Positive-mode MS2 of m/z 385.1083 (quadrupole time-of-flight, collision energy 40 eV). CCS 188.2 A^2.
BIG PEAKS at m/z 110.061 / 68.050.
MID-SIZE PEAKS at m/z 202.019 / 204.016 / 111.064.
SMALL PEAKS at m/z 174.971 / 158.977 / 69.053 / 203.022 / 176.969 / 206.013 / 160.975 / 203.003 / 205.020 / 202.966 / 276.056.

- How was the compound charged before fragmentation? [M+H]+
- Which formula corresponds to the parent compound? C18H22Cl2N2O3
- Tentative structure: CCOC(=O)C(c1cc(Cl)cc(Cl)c1)N(CC)Cc1c(C)noc1C
- Compound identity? ethyl 2-(3,5-dichlorophenyl)-2-{[(3,5-dimethyl-1,2-oxazol-4-yl)methyl](ethyl)amino}acetate
